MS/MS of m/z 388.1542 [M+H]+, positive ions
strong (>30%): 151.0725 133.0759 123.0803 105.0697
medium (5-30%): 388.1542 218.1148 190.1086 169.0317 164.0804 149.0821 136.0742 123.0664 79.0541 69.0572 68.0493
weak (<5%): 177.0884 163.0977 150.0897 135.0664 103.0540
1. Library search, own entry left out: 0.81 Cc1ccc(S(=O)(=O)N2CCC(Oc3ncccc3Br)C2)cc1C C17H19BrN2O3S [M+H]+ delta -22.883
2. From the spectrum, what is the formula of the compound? C17H21N7O2S
3. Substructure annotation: sulfonamide; benzene ring; piperazine; pyrimidine
4. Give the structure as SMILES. Cc1ccc(S(=O)(=O)N2CCN(c3ncnc4c3nnn4C)CC2)c(C)c1
5. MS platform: Orbitrap ID-X
6. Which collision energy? 45% (normalized)
